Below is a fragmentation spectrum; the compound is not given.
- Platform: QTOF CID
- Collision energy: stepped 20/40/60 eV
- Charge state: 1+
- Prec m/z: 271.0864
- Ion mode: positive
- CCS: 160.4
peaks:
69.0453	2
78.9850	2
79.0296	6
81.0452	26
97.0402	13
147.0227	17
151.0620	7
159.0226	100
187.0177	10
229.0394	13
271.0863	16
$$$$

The [M+H]+ assignment implies a neutral mass of 271.0864 - 1.0073 = 270.0791 Da.
Of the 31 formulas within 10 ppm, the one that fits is C10H14N4O3S (+1.7 ppm, RDBE 6).
Sub-formulas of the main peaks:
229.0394 C7H9N4O3S+, loss of propene (C3H6)
159.0226 C5H7N2O2S+, loss of C5H8N2O
151.0620 C6H7N4O+, loss of C4H8O2S
147.0227 C4H7N2O2S+, loss of C6H8N2O
97.0402 C4H5N2O+, loss of C6H10N2O2S
81.0452 C4H5N2+, loss of C6H10N2O3S
79.0296 C4H3N2+, loss of C6H12N2O3S
Candidate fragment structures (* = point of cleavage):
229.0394 *c1noc(Cn2ccnc2S(C)(=O)=O)n1
159.0226 *Cn1ccnc1S(C)(=O)=O
151.0620 *c1noc(Cn2ccnc2*)n1
147.0227 *n1ccnc1S(C)(=O)=O
Annotated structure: 5-[(2-methanesulfonyl-1H-imidazol-1-yl)methyl]-3-(propan-2-yl)-1,2,4-oxadiazole (C10H14N4O3S), CC(C)c1noc(Cn2ccnc2S(C)(=O)=O)n1
